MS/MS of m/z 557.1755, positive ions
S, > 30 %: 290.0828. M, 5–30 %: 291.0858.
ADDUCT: [2M+Na]+
NEUTRAL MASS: 267.0929
FORMULA: C13H17NO3S
FRAGMENTS: 290.0828 C13H17NNaO3S+
INSTRUMENT: Bruker timsTOF Pro 2
COLLISION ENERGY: 20/40/60 eV combined
CCS: 215.8
